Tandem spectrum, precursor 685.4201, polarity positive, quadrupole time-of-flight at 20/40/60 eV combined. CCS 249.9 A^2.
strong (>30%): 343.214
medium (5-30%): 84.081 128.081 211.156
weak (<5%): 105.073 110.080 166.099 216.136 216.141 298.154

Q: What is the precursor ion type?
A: [2M+H]+
Q: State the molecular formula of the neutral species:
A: C19H26N4O2
Q: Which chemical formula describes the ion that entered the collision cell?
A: C38H53N8O4+
Q: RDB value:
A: 9
Q: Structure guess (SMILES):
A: Cc1ccccc1CC(=O)N1CCCCC1c1nnc(CN(C)C)o1
